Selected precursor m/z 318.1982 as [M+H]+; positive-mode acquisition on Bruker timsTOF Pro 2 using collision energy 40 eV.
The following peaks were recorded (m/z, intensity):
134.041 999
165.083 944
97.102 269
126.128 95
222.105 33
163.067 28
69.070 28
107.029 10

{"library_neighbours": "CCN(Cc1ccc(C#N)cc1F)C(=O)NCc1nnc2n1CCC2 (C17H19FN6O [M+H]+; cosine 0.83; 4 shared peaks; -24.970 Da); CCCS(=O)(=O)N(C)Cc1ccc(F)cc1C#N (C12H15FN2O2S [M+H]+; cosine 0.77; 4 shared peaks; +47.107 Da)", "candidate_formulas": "C20H28ClN (-0.3 ppm), C18H24FN3O (+1.8 ppm), C16H29FNO2P (-3.4 ppm), C8H25F2N9S (-3.9 ppm), C11H21F2N9 (+6.7 ppm); 16 CHNOPSFCl formulas within 10 ppm", "formula": "C18H24FN3O", "precursor_ion": "C18H25FN3O+", "fragments": "222.105 C11H13FN3O+; 165.083 C9H10FN2+; 134.041 C8H5FN+; 126.128 C8H16N+; 97.102 C7H13+", "groups": "amide; secondary amine; nitrile; benzene ring; aryl fluoride", "name": "N-[(5-cyano-2-fluorophenyl)methyl]-N-methyl-2-[(2-methylcyclohexyl)amino]acetamide", "smiles": "CC1CCCCC1NCC(=O)N(C)Cc1cc(C#N)ccc1F"}
